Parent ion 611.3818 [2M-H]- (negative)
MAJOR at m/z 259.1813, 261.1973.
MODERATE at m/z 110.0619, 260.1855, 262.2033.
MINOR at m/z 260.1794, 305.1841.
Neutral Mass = 306.1943
Formula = C17H26N2O3
Fragments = 261.1973 C16H25N2O-; 259.1813 C16H23N2O-; 110.0619 C6H8NO-
Smiles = O=C(O)C1(C(=O)NCC2CCCN(CC3CC3)C2)CC=CC1
Name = 1-({[1-(cyclopropylmethyl)piperidin-3-yl]methyl}carbamoyl)cyclopent-3-ene-1-carboxylic acid
Instrument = Bruker timsTOF Pro 2
Collision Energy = 60 eV
Ccs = 246.6
